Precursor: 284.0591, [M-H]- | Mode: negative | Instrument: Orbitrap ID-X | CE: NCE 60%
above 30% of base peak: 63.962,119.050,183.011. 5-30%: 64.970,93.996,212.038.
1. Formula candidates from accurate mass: C15H12ClN3O (-1.8 ppm), C12H15NO5S (-2.5 ppm), C10H12ClF4N3 (+2.8 ppm); 14 CHNOPSFCl formulas within 5 ppm
2. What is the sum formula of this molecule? C12H15NO5S
3. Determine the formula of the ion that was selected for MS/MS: C12H14NO5S-
4. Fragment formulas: 183.011 C8H7O3S-, 119.050 C8H7O-, 63.962 O2S-
5. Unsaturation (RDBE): 6
6. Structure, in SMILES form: CC(C(=O)O)N(C)S(=O)(=O)c1ccc2c(c1)CCO2
